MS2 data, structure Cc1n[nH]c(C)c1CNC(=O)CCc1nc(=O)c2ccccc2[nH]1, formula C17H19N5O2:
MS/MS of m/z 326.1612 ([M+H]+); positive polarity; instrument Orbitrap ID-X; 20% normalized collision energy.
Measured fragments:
dominant [> 30 %]: [109.0759 [C6H9N2+] 201.0660 [C11H9N2O2+] 218.0926 [C11H12N3O2+]]
intermediate [5–30 %]: [126.1025 [C6H12N3+] 326.1615 [C17H20N5O2+]]
